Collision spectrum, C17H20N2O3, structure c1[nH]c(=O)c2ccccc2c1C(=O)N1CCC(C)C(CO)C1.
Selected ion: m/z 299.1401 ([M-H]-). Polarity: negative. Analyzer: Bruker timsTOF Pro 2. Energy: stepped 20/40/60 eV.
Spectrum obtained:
143.037 ... 27 C9H5NO-, 144.044 ... 510 C9H6NO-, 157.054 ... 35, 269.123 ... 73, 299.141 ... 1000 C17H19N2O3-
CCS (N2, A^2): 182.3
